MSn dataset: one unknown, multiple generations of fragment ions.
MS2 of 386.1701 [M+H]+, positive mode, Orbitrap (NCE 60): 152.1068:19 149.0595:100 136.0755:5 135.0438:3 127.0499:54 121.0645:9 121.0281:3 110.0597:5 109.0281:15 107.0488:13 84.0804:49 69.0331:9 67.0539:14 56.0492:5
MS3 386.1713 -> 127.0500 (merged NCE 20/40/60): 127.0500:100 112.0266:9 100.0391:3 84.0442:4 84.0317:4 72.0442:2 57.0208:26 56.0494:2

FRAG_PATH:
C20H24N3O5+ -(C15H17NO3)-> C5H7N2O2+
Proposed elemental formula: C20H23N3O5. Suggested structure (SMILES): COc1cnc(OC2CCN(C(=O)C3Oc4ccccc4OC3C)CC2)nc1.
